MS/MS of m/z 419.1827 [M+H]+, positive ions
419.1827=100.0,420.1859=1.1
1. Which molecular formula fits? C22H22N6O3
2. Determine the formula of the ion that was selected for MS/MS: C22H23N6O3+
3. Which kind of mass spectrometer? Orbitrap ID-X
4. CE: NCE 20
